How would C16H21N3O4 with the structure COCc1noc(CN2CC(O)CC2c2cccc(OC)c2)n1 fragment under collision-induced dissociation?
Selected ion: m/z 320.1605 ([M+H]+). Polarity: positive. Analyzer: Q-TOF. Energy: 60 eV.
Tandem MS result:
[159.0803,0.09]
[144.0577,1.00]
[128.0621,0.20]
[127.0551,0.36]
[121.0655,0.26]
[116.0626,0.28]
[115.0548,0.18]
[91.0549,0.20]
CCS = 176.4
